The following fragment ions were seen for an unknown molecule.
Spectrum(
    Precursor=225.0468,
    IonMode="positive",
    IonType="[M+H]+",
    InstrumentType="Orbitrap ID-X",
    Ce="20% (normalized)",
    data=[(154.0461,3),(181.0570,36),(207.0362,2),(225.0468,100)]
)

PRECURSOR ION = C10H7F2N2O2+
FORMULA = C10H6F2N2O2
RDBE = 8
SMILES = Fc1cccc(F)c1-c1[nH]ncc1C(=O)O
